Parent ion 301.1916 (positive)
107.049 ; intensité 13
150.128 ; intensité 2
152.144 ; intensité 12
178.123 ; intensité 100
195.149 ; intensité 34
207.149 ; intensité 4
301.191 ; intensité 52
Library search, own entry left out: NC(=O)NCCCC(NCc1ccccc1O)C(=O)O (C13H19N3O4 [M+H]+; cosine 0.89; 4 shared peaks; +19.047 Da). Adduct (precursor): [M+H]+. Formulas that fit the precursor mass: C18H24N2O2 (+1.8 ppm), C15H25FN2O3 (-2.0 ppm), C15H28ClF3 (+3.9 ppm), C8H25FN8OS (-4.3 ppm), C16H23F3N2 (+10.0 ppm); 17 CHNOPSFCl formulas within 10 ppm. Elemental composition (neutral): C18H24N2O2. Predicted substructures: phenol; urea; benzene ring; piperidine. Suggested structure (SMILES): O=C(NCc1ccc(O)cc1)N1CCCC2(CC=CCC2)C1. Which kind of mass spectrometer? Bruker timsTOF Pro 2. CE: 20 eV. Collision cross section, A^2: 173.7.
